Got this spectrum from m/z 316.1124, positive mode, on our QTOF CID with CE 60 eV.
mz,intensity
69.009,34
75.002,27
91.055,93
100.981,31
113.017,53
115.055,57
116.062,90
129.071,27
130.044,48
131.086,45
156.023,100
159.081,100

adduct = [M+H]+
fragments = 159.081 C11H11O+, 156.023 C5H6N3OS+, 131.086 C10H11+, 130.044 C4H8N3S+, 129.071 C10H9+, 116.062 C9H8+, 115.055 C9H7+, 113.017 C4H5N2S+
formula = C16H17N3O2S
groups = amide; benzene ring; furan
smiles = CCc1nnc(NC(=O)Cc2coc3c(C)c(C)ccc23)s1
name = 2-(6,7-dimethyl-1-benzofuran-3-yl)-N-(5-ethyl-1,3,4-thiadiazol-2-yl)acetamide
